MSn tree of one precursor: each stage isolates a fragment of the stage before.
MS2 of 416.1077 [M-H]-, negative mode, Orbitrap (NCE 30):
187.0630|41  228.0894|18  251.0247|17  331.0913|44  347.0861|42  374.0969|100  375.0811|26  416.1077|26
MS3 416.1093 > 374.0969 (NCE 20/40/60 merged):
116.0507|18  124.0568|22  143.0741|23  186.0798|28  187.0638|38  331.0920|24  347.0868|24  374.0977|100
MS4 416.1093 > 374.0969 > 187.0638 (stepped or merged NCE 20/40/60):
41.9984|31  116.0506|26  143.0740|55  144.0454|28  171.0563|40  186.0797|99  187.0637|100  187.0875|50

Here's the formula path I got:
C20H19FN3O4S- -(C2H2O)-> C18H17FN3O3S-
State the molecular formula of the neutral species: C20H20FN3O4S
What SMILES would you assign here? CC(=O)Nc1onc(C)c1-c1ccc(C)c(S(=O)(=O)Nc2ccc(F)cc2C)c1
Substance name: N-(4-{3-[(4-FLUORO-2-METHYLPHENYL)SULFAMOYL]-4-METHYLPHENYL}-3-METHYL-1,2-OXAZOL-5-YL)ACETAMIDE
